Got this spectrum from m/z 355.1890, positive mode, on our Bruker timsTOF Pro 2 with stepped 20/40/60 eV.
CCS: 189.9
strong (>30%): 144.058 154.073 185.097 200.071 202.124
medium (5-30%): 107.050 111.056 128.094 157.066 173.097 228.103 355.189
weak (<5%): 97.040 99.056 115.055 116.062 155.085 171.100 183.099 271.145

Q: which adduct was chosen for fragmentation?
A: [M+H]+
Q: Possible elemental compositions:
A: C13H25F3N6S (+1.1 ppm), C14H30N2O6S (-2.1 ppm), C18H22N6O2 (+3.7 ppm), C14H28ClFN4O3 (-4.7 ppm), C17H26N2O6 (+7.4 ppm); 51 CHNOPSFCl formulas within 10 ppm
Q: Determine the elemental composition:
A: C18H22N6O2
Q: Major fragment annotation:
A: 202.124 C13H16NO+; 200.071 C12H10NO2+; 185.097 C13H13O+; 157.066 C11H9O+; 154.073 C5H8N5O+
Q: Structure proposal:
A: Cn1nnnc1CCNC(=O)N1CCC2(C=Cc3ccccc3O2)CC1
